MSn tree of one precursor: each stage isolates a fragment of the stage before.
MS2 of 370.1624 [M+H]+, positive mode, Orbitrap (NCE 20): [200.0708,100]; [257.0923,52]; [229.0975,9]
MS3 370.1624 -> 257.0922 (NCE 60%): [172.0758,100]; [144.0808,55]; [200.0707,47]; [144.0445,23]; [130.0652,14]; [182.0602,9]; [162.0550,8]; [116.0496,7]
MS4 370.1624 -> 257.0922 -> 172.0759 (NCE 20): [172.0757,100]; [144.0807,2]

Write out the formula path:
C17H20N7O3+ -(C3H7N5)-> C14H13N2O3+ -(C3H3NO2)-> C11H10NO+
Q: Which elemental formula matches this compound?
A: C17H19N7O3
Q: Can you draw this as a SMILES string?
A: CC12CCC(=O)N1c1ccccc1C(=O)N2CC(=O)NCCn1ncnn1
